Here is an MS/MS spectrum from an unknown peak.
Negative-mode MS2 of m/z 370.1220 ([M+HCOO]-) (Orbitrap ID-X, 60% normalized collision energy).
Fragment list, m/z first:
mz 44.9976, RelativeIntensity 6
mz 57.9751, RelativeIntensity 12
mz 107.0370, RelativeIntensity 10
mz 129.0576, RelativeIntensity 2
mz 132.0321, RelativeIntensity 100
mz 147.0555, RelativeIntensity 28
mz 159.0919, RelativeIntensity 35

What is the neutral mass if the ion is [M+HCOO]-? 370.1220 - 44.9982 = 325.1238 Da.
Mass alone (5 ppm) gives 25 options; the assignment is C18H19N3OS, error -3.3 ppm, RDBE 11.
Annotated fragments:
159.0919 C10H11N2-, loss of C9H9NO3S
107.0370 C6H5NO-, loss of C13H15N2O2S
57.9751 CNS-, loss of C18H20N2O3
Product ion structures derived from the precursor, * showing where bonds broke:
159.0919 *NCCc1c[nH]c2ccccc12
107.0370 *Nc1ccc(O*)cc1
The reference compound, c1ccc2c(CCNC(=S)Nc3ccc(OC)cc3)c[nH]c2c1, has the formula C18H19N3OS.
